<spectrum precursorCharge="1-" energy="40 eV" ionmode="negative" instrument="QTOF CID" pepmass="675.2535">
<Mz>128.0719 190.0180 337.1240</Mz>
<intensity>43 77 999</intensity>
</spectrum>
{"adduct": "[2M-H]-", "neutral_mass": "338.1300", "formula": "C16H22N2O4S", "precursor_ion": "C32H43N4O8S2-", "smiles": "O=C(O)C1CCCN(S(=O)(=O)NCC2CC2c2ccccc2)C1"}
